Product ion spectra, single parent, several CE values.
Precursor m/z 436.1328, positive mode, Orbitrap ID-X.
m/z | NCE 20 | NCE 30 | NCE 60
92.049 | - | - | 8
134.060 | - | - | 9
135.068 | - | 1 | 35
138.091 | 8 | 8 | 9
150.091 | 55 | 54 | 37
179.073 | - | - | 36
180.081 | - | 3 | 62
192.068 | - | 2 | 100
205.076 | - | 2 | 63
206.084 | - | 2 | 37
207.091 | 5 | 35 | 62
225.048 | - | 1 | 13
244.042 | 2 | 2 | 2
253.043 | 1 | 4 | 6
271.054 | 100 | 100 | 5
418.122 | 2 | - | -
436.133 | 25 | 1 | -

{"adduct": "[M+H]+", "fragments": "271.054 C14H11N2O2S+, 225.048 C13H9N2S+, 207.091 C14H11N2+, 205.076 C14H9N2+, 180.081 C13H10N+, 150.091 C9H12NO+, 135.068 C8H9NO+", "formula": "C23H21N3O4S", "smiles": "c1ccccc1C1=NN(CC(=O)Nc2cc(C)ccc2OC)S(=O)(=O)c2ccccc21"}
